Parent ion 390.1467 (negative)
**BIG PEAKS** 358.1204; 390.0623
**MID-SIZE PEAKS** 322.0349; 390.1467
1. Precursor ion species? [M-H]-
2. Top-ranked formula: C19H22FN3O5
3. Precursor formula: C19H21FN3O5-
4. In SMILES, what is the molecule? CCOC(=O)N1CCC(Nc2c(C(=O)OC)c(=O)[nH]c3ccc(F)cc23)CC1
5. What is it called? METHYL 4-{[1-(ETHOXYCARBONYL)PIPERIDIN-4-YL]AMINO}-6-FLUORO-2-OXO-1,2-DIHYDROQUINOLINE-3-CARBOXYLATE
6. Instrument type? Orbitrap ID-X
7. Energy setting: NCE 20
